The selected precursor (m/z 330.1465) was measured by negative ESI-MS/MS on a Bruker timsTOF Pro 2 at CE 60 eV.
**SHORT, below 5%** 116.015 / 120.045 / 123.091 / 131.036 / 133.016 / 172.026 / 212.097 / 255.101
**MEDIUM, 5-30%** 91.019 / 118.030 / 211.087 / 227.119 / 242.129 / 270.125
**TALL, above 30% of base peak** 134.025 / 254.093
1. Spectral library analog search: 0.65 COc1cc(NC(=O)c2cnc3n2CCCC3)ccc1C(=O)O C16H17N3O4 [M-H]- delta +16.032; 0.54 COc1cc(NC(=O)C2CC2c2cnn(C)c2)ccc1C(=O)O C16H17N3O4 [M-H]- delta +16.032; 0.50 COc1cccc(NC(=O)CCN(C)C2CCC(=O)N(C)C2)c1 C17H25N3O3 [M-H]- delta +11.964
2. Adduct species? [M-H]-
3. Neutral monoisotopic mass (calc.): 331.1532
4. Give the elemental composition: C17H21N3O4
5. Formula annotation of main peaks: 270.125 C15H16N3O2-; 254.093 C14H12N3O2-; 134.025 C7H4NO2-; 120.045 C7H6NO-; 118.030 C7H4NO-; 116.015 C7H2NO-; 91.019 C6H3O-
6. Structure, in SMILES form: COc1cc(NC(=O)c2cc(C(C)(C)C)nn2C)ccc1C(=O)O
